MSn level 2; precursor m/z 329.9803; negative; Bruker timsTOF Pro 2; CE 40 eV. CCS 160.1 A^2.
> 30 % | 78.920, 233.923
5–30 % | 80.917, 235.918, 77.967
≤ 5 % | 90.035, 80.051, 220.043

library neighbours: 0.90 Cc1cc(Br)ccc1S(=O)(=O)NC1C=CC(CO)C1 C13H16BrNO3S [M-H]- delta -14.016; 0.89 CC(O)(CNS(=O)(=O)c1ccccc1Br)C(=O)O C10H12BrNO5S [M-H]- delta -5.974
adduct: [M-H]-
formula: C12H14BrNO3S
fragments: 233.923 C6H5BrNO2S-, 78.920 Br-, 77.967 NO2S-
diagnostic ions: 78.920 = bromide
smiles: O=S(=O)(NC1C=CC(CO)C1)c1ccccc1Br
